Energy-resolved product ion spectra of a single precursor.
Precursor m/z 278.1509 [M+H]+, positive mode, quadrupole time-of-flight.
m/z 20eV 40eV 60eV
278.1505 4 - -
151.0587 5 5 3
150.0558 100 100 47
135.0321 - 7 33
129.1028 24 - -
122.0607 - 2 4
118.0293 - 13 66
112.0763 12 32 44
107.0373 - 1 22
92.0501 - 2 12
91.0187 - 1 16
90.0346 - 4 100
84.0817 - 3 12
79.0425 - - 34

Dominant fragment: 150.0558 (C8H8NO2+) at low energy, 90.0346 (C6H4N+) at high energy.
1. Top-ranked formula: C14H19N3O3
2. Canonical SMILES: COc1ccc(CC(=O)NCCN2CCCC2=O)nc1
